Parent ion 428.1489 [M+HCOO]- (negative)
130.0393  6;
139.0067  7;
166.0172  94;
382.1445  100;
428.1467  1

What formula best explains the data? C20H22ClN5O. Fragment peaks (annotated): 382.1445 C20H21ClN5O-, 166.0172 C7H5ClN3-, 130.0393 C7H4N3-. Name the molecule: N-(2-{3-chloropyrazolo[1,5-a]pyrimidin-6-yl}ethyl)-3-[(4-methylphenyl)methyl]azetidine-1-carboxamide. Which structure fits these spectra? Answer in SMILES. C1C(Cc2ccc(C)cc2)CN1C(=O)NCCc1cnc2c(Cl)cnn2c1. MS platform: Bruker timsTOF Pro 2. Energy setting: 20/40/60 eV combined. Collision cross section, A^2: 203.2.
